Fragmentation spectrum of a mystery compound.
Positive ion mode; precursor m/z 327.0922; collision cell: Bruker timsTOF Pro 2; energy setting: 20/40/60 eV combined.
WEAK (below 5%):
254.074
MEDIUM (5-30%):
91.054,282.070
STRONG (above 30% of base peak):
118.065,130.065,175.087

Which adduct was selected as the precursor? [M+H]+. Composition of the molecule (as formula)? C16H14N4O2S. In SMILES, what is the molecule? o1nc(-c2cccs2)nc1CN1c2ccccc2CC1C(N)=O.
